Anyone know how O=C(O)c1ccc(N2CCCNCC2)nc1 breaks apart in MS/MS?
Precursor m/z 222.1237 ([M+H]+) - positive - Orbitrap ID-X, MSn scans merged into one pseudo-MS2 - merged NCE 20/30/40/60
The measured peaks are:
+++ (over 30%): 179.082 [C9H11N2O2+], 151.050 [C7H7N2O2+], 222.124 [C11H16N3O2+], 165.066 [C8H9N2O2+]
++ (5 to 30%): 58.065 [C3H8N+], 78.034 [C5H4N+], 51.023 [C4H3+]
